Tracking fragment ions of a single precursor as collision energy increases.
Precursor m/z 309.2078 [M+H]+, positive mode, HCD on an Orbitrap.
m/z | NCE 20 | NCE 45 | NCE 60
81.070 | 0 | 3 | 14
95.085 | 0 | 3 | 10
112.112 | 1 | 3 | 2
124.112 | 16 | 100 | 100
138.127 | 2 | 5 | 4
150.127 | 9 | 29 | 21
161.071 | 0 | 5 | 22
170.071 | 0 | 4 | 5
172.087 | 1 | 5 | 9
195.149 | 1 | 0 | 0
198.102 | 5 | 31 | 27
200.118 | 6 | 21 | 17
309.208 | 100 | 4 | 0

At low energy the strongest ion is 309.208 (C19H25N4+), but at high energy 124.112 (C8H14N+) outgrows it.
Interpreted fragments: 200.118 C12H14N3+; 198.102 C12H12N3+; 150.127 C10H16N+; 124.112 C8H14N+; 95.085 C7H11+; 81.070 C6H9+. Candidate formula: C19H24N4. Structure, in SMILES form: N#Cc1cc2c(nc1N1CC(N3CC4CCCC4C3)C1)CCC2.
